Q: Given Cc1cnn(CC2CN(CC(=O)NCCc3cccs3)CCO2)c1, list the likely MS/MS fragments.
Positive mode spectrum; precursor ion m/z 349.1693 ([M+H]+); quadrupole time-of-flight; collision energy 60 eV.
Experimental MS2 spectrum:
M/Z	Rel. Int.
82.065	110
83.061	122
95.061	372
109.077	168
111.027	430
112.077	1000
121.077	427
139.087	634
